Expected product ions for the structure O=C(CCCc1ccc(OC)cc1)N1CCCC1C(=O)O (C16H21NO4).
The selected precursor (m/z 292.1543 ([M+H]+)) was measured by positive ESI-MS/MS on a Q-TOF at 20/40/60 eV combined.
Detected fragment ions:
70.0656:9[C4H8N+] 91.0547:9[C7H7+] 116.0711:52[C5H10NO2+] 121.0655:65[C8H9O+] 135.0810:14[C9H11O+] 144.0577:18[C10H8O+] 159.0808:15[C11H11O+] 177.0918:100[C11H13O2+]
